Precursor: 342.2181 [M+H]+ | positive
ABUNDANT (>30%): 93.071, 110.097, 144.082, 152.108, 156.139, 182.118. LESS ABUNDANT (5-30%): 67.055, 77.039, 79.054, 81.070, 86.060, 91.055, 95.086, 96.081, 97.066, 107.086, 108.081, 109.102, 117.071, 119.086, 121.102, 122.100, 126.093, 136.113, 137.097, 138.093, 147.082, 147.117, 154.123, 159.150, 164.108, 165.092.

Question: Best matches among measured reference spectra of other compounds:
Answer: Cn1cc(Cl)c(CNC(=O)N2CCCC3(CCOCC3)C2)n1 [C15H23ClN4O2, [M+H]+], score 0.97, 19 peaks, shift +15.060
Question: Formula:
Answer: C20H27N3O2
Question: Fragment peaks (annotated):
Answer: 156.139 C9H18NO+; 152.108 C9H14NO+; 144.082 C10H10N+; 110.097 C7H12N+; 93.071 C7H9+
Question: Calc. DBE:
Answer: 9
Question: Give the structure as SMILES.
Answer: c1cc(CCNC(=O)N2CCCC3(CCOCC3)C2)cc2cc[nH]c12
Question: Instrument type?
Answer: Bruker timsTOF Pro 2
Question: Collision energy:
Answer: 40 eV
Question: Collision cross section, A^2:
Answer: 179.0
